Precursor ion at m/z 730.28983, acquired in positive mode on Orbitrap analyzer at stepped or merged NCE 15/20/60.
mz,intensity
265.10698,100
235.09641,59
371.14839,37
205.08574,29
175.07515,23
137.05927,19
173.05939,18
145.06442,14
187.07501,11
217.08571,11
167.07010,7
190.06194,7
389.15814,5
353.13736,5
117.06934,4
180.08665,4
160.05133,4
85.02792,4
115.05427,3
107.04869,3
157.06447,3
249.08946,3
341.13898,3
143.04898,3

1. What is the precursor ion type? [M+NH4]+
2. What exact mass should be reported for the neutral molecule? 712.2578
3. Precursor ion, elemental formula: C33H48NO17+
4. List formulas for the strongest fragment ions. 371.14839 C21H23O6+, 265.10698 C14H17O5+, 235.09641 C13H15O4+, 205.08574 C12H13O3+, 175.07515 C11H11O2+, 173.05939 C11H9O2+, 145.06442 C10H9O+, 137.05927 C8H9O2+
5. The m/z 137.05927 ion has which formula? C8H9O2+
6. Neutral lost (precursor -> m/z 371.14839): C12H25NO11
7. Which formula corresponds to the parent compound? C33H44O17
8. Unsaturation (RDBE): 12
9. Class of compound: Lignans, neolignans and related compounds > Lignan glycosides
10. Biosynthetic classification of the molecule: Shikimates and Phenylpropanoids > Lignans > Furofuranoid lignans
11. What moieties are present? alcohol, methoxy, glycoside, benzene ring
12. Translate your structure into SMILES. COc1cc(C2OCC3C(c4cc(OC)c(OC5OC(CO)C(O)C(O)C5O)c(OC)c4)OCC23)ccc1OC1OC(CO)C(O)C(O)C1O
13. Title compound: (+)-Medioresinol Di-O-
